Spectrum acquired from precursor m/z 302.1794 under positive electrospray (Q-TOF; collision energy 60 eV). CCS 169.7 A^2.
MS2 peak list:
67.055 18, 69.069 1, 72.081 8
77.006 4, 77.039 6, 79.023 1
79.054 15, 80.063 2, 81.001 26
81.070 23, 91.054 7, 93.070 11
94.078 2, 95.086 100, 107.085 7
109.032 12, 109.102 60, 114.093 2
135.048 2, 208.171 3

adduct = [M+H]+
formula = C15H27NO3S
groups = amide
smiles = C1(CC(=O)N(C)C(C)CS(=O)(=O)CC)CC2CCC1C2
